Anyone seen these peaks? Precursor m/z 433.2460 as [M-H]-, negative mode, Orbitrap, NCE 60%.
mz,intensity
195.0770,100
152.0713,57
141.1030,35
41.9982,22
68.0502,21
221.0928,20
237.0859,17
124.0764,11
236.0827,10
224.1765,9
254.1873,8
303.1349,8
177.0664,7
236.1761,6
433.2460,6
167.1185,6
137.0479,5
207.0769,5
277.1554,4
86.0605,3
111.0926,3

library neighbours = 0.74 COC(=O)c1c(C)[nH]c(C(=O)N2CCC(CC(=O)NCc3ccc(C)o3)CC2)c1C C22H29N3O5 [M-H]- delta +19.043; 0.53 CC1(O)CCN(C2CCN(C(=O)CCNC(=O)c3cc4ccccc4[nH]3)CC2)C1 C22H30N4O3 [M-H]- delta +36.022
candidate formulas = C22H34N4O5 (+0.8 ppm), C23H38N4S2 (-1.2 ppm), C18H38F3N2O4P (+2.6 ppm); 41 CHNOPSFCl formulas within 5 ppm
formula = C22H34N4O5
fragments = 195.0770 C9H11N2O3-; 152.0713 C8H10NO2-; 141.1030 C7H13N2O-; 68.0502 C4H6N-; 41.9982 CNO-
smiles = COC(=O)c1c(C)[nH]c(C(=O)N2CCC(CC(=O)NCCN3CCOCC3)CC2)c1C
